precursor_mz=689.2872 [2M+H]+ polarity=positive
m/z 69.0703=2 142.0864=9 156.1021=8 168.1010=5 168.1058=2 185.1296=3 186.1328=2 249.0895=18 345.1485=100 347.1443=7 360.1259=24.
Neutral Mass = 344.1406
Formula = C15H24N2O5S
Fragments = 249.0895 C9H17N2O4S+
Smiles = C1CCCC1C(=O)N1CC(S(=O)(=O)N2CC(C)C(C(=O)O)C2)C1
Instrument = Bruker timsTOF Pro 2
Collision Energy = stepped 20/40/60 eV
Ccs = 258.2
